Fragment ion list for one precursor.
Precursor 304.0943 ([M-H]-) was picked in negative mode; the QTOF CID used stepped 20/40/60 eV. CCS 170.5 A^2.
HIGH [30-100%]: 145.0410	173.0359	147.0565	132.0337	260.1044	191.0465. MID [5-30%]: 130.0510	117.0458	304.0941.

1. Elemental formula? C14H15N3O5
2. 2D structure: N1(C(=O)Cn2c(=O)[nH]c3ccccc32)CCOCC1C(=O)O
